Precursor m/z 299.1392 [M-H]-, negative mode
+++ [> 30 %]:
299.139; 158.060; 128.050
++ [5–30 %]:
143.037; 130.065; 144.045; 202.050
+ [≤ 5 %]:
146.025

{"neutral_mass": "300.1474", "candidate_formulas": "C12H20F4N2O2 (+1.3 ppm), C17H20N2O3 (-3.1 ppm), C8H22FN6O3P (-3.4 ppm); 15 CHNOPSFCl formulas within 5 ppm", "formula": "C17H20N2O3", "fragments": "158.060 C10H8NO-, 144.045 C9H6NO-, 143.037 C9H5NO-, 130.065 C9H8N-, 128.050 C9H6N-", "smiles": "COc1ccc2nccc(C(=O)NCC3CCOCC3)c2c1", "instrument": "Orbitrap ID-X", "collision_energy": "stepped or merged NCE 20/30/45/60"}
